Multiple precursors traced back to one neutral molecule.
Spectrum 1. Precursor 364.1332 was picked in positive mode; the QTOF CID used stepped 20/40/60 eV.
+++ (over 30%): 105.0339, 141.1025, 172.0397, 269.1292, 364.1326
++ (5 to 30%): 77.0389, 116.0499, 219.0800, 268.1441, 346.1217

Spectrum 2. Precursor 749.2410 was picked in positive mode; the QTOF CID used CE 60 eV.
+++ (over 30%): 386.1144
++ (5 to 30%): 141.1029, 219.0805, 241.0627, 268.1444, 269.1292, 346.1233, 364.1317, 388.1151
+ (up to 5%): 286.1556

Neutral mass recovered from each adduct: 363.1259 from 364.1332 as [M+H]+; 363.1259 from 749.2410 as [2M+Na]+.
formula	C17H21N3O4S
fragments	from the [M+H]+ precursor, 269.1292 C16H17N2O2+, 219.0800 C8H15N2O3S+, 172.0397 C10H6NO2+, 141.1025 C7H13N2O+, 105.0339 C7H5O+
name	N-{[1-(5-phenyl-1,2-oxazole-3-carbonyl)piperidin-2-yl]methyl}methanesulfonamide
smiles	N(CC1CCCCN1C(=O)c1cc(-c2ccccc2)on1)S(C)(=O)=O
